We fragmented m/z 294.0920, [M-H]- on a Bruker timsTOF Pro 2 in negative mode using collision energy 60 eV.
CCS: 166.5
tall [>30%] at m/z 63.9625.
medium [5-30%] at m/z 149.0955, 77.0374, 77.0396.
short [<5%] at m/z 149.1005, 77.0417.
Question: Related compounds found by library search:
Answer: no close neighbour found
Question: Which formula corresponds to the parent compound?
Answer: C13H17N3O3S
Question: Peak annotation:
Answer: 77.0396 C6H5-, 63.9625 O2S-
Question: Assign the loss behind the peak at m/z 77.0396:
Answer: C7H11N3O3S
Question: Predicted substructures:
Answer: sulfonamide, benzene ring
Question: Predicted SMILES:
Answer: Cc1nc(NS(=O)(=O)c2ccccc2C(C)(C)C)no1
Question: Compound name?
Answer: 2-tert-butyl-N-(5-methyl-1,2,4-oxadiazol-3-yl)benzene-1-sulfonamide
